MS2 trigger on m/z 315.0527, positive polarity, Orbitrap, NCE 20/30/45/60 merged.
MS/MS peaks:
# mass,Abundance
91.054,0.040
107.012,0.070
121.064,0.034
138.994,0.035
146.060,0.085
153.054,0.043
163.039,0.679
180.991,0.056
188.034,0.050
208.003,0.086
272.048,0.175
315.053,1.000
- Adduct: [M+H]+
- Elemental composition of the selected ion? C16H12ClN2O3+
- Molecular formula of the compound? C16H11ClN2O3
- Assigned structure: n1nc(-c2ccc3c(c2)OCCO3)oc1-c1cccc(Cl)c1
